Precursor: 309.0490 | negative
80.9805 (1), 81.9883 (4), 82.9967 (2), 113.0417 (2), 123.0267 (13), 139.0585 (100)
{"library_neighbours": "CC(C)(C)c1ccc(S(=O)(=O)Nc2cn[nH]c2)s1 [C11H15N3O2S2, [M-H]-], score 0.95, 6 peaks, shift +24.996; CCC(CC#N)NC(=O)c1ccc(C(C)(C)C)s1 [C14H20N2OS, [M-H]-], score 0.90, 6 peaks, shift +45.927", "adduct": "[M-H]-", "candidate_formulas": "C19H12ClFO (+0.7 ppm), C12H14N4O2S2 (+1.5 ppm), C10H16FN2O4PS (+3.3 ppm), C13H17Cl2FO3 (+7.7 ppm), C8H12ClFN6O4 (-9.6 ppm); 79 CHNOPSFCl formulas within 10 ppm", "formula": "C12H14N4O2S2", "smiles": "CC(C)(C)c1ccc(S(=O)(=O)Nc2cn[nH]c2C#N)s1", "instrument": "Bruker timsTOF Pro 2", "collision_energy": "60 eV", "ccs": "171.8"}
